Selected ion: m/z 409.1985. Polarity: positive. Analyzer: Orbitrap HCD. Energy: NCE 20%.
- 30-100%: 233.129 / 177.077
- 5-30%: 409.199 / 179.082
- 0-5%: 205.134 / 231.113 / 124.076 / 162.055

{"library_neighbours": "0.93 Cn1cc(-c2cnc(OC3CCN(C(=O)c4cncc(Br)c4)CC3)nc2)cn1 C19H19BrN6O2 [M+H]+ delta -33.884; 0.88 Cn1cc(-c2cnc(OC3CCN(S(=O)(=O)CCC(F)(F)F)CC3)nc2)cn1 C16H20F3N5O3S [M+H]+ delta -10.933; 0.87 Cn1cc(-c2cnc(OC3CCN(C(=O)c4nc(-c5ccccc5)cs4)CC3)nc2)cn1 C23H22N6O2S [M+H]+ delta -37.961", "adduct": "[M+H]+", "formula": "C21H24N6O3", "precursor_ion": "C21H25N6O3+", "fragments": "233.129 C13H17N2O2+, 231.113 C13H15N2O2+, 205.134 C12H17N2O+, 179.082 C9H11N2O2+, 177.077 C8H9N4O+", "groups": "amide, piperidine, pyrazole, pyrimidine", "smiles": "Cn1cc(-c2cnc(OC3CCN(C(=O)c4noc5c4CCCC5)CC3)nc2)cn1"}
